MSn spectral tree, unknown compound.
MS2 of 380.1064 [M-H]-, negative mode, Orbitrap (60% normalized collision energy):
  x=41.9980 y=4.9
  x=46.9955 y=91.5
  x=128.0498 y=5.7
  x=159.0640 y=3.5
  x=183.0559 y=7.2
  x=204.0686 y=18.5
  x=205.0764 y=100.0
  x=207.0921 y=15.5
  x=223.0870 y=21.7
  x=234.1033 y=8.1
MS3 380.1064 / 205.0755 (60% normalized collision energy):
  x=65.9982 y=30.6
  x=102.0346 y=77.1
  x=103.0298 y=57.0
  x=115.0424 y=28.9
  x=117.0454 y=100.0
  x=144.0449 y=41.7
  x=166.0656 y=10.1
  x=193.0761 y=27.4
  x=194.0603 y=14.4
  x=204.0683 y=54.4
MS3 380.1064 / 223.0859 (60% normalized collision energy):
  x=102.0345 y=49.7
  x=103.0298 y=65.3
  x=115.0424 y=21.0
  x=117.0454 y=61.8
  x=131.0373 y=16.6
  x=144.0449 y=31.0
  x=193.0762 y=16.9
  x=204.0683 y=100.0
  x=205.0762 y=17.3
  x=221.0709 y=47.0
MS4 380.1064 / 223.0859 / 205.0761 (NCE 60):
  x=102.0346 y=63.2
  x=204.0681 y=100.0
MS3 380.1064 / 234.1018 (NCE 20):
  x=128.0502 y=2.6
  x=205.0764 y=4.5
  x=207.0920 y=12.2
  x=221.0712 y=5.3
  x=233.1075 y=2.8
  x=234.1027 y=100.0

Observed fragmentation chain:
C20H18N3O3S-, minus C6H7NO2S gives C14H11N2O-, minus H2O gives C14H9N2-
C20H18N3O3S-, minus C5H6O3S gives C15H12N3-
1. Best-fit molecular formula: C20H19N3O3S
2. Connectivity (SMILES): CSCCC(NC(=O)c1cc(-c2ccccn2)nc2ccccc12)C(=O)O
